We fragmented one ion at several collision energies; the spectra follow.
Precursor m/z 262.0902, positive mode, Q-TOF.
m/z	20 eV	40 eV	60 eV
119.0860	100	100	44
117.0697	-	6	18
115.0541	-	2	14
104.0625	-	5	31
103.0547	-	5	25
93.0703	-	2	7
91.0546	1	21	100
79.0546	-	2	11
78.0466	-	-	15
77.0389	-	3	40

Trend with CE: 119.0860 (C9H11+) dominant early, 91.0546 (C7H7+) dominant late.
{"adduct": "[M+H]+", "fragments": "119.0860 C9H11+; 117.0697 C9H9+; 104.0625 C8H8+; 103.0547 C8H7+; 91.0546 C7H7+; 77.0389 C6H5+", "formula": "C14H15NO2S", "smiles": "Cc1cc(C)cc(CS(=O)(=O)c2ccccn2)c1"}
